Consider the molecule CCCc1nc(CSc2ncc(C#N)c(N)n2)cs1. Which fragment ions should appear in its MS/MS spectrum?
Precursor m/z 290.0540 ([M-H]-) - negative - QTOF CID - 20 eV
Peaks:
290.0537:999 256.0659:781 214.0192:30 204.0350:82 182.0481:21 151.0084:367 150.0006:68 119.0363:31 92.0253:23
